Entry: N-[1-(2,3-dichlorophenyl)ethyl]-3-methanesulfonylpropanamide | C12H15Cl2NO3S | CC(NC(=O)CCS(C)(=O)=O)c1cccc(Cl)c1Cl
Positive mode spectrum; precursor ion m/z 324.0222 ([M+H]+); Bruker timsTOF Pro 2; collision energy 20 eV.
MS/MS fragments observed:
73.029,43
117.001,24
135.011,608
137.016,32
152.038,723
172.992,999
CCS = 171.0
